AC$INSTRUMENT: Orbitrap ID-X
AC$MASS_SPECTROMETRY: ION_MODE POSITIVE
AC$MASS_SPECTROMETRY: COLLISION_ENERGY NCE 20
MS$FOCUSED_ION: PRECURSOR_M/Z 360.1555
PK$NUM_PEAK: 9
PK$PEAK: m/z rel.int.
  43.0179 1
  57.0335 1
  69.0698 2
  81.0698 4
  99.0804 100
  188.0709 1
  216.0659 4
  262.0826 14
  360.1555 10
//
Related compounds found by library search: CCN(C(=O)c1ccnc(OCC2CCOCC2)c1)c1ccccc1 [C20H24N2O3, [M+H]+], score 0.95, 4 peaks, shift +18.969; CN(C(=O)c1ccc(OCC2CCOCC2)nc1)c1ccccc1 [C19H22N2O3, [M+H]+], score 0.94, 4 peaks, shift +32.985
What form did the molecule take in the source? [M+H]+
Which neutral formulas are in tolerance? C18H21N3O5 (+0.3 ppm), C12H27Cl2N5O3 (-2.4 ppm), C14H25F3NO4P (+2.5 ppm), C13H21F4N3O4 (+3.9 ppm); 34 CHNOPSFCl formulas within 5 ppm
Give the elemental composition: C18H21N3O5
How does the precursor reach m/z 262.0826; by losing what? C6H10O
Deduced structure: Cc1c(C(=O)OCC2CCOCC2)nnn1-c1ccc2c(c1)OCCO2
